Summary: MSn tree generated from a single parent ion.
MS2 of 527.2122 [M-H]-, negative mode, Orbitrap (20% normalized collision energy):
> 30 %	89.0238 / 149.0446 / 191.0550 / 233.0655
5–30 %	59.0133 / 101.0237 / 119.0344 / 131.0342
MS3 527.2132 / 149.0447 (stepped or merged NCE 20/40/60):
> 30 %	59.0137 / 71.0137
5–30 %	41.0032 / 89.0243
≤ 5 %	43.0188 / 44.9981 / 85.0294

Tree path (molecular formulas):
C25H35O12-, minus C20H26O7 gives C5H9O5-
Elemental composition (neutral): C25H36O12
Write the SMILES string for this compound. O1CC(O)C(O)C(O)C1OC1C(OC(CCO)CCC=CC#CC#CC=CCO)OC(CO)C(O)C1O
Substance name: Coreoside b
